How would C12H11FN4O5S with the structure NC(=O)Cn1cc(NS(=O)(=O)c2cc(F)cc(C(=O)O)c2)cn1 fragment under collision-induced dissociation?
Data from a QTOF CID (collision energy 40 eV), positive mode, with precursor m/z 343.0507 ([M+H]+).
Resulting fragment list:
strong (>30%): 83.0485 94.0414 111.0673 139.0202 186.9861 [C7H4FO3S+] 268.0176 [C10H7FN3O3S+]
medium (5-30%): 84.0567 [C3H6N3+] 94.0206 [C6H3F+] 95.0489 [C6H7O+] 113.0584 286.0316 [C10H9FN3O4S+] 298.0312 [C11H9FN3O4S+]
CCS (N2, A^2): 239.3
